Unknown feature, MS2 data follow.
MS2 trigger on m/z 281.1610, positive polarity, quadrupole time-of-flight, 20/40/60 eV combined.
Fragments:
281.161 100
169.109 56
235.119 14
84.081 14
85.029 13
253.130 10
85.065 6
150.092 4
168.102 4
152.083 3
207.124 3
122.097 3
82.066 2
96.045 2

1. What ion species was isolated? [M+H]+
2. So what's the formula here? C13H20N4O3
3. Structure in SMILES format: [nH]1ncn(C2CCN(C(=O)C3CC3OCC)CC2)c1=O
